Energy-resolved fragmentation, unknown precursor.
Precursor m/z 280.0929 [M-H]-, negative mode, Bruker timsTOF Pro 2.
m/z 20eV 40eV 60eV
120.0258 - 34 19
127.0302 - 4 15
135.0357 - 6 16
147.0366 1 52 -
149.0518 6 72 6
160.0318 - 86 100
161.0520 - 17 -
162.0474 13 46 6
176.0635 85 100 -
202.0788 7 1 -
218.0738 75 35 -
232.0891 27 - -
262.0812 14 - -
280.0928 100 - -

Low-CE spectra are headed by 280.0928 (C13H15FN3OS-); high-CE spectra are headed by 160.0318 (C8H3FN3-).
MS2 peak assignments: 262.0812 C13H13FN3S-; 232.0891 C12H11FN3O-; 218.0738 C11H9FN3O-; 176.0635 C9H7FN3-; 162.0474 C8H5FN3-; 161.0520 C9H6FN2-; 160.0318 C8H3FN3-; 149.0518 C8H6FN2-. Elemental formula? C13H16FN3OS. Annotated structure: CSCC(C)(O)CNc1ncnc2ccc(F)cc12.
